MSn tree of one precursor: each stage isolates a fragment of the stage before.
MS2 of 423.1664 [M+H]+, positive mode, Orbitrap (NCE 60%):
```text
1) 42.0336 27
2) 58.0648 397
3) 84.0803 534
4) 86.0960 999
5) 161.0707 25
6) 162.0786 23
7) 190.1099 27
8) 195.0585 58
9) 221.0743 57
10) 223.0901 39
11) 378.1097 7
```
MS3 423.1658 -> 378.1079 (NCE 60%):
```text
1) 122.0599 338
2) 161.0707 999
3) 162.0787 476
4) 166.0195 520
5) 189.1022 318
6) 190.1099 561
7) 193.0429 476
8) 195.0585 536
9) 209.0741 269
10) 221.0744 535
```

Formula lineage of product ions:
C20H25F2N4O2S+ -(C2H7N)-> C18H18F2N3O2S+
Q: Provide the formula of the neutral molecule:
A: C20H24F2N4O2S
Q: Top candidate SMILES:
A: CN(C)CCCn1c2c(c(SCC(=O)Nc3ccc(F)cc3F)nc1=O)CCC2
